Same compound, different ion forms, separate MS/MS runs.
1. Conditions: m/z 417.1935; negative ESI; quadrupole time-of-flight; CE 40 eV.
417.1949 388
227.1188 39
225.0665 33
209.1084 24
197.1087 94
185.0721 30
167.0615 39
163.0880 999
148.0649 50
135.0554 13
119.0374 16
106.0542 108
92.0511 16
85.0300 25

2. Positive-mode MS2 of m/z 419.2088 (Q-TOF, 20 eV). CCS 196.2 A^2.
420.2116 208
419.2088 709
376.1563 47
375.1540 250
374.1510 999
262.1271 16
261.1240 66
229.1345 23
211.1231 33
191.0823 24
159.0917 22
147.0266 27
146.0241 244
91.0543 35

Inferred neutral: 418.2008 from 417.1935 as [M-H]-; 418.2015 from 419.2088 as [M+H]+
Formula: C24H26N4O3
Fragments: from the [M-H]- precursor, 197.1087 C13H13N2-; 167.0615 C11H7N2-; 163.0880 C9H11N2O-; 148.0649 C8H8N2O-; 106.0542 C6H6N2-
Smiles: c1ccccc1Cn1cc(C2OCCC2C(=O)Nc2ccc(C(=O)N(C)C)cc2)cn1
